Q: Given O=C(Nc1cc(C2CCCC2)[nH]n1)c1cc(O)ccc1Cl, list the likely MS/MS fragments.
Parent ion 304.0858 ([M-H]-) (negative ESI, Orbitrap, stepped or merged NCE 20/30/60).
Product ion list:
+++ > 30 %: m/z 199.038 268.108 304.085
++ 5–30 %: m/z 65.014 176.082 198.030 267.101
+ ≤ 5 %: m/z 41.998 126.995 146.024 150.103 156.032 171.043 173.035 225.103 240.104
